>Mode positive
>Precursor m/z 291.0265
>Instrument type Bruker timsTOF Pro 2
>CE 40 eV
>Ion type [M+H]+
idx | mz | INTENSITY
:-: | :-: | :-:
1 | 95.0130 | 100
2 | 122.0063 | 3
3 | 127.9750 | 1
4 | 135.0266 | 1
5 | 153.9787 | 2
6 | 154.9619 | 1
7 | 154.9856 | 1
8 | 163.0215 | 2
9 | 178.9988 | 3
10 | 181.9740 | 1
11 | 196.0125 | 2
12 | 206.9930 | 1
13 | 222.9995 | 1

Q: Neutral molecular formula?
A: C13H10N2O2S2
Q: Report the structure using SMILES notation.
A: Cc1nc(-c2cccs2)c(NC(=O)c2ccco2)s1
